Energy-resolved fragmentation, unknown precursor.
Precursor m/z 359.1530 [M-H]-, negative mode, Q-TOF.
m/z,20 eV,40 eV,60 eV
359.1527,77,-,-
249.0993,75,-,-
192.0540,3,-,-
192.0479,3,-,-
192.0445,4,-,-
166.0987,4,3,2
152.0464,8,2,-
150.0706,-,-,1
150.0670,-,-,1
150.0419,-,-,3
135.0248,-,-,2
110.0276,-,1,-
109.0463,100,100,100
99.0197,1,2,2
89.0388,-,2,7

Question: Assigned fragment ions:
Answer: 249.0993 C11H13N4O3-; 109.0463 C7H6F-
Question: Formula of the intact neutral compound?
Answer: C18H21FN4O3
Question: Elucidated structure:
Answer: Cc1noc(C2CCN(C(=O)CNC(=O)Cc3cccc(F)c3)CC2)n1
Question: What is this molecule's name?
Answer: 2-(3-fluorophenyl)-N-{2-[4-(3-methyl-1,2,4-oxadiazol-5-yl)piperidin-1-yl]-2-oxoethyl}acetamide
